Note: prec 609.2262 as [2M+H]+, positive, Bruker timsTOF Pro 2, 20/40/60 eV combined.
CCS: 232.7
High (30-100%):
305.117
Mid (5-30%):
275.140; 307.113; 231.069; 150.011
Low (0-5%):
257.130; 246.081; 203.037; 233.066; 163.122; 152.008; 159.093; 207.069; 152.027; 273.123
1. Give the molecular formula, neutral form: C15H17ClN4O
2. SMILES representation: CN1C(=O)NC2CN(Cc3ccc(Cl)cc3C#N)CCC21
